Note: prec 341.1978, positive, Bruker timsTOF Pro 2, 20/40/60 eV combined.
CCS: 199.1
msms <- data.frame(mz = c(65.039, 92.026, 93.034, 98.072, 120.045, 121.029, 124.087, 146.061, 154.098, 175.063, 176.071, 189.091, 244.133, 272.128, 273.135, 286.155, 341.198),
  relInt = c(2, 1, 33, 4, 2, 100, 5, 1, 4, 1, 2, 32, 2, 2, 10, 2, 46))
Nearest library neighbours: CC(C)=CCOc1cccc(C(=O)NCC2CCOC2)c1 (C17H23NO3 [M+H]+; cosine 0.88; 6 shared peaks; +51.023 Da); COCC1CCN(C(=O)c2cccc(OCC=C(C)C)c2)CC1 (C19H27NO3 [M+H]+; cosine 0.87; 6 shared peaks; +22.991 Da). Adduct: [M+H]+. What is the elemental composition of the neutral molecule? C19H24N4O2. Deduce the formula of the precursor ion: C19H25N4O2+. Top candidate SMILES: CC(C)=CCOc1cccc(C(=O)N2CC(n3nc(C)nc3C)C2)c1. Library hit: 3,5-dimethyl-1-(1-{3-[(3-methylbut-2-en-1-yl)oxy]benzoyl}azetidin-3-yl)-1H-1,2,4-triazole.
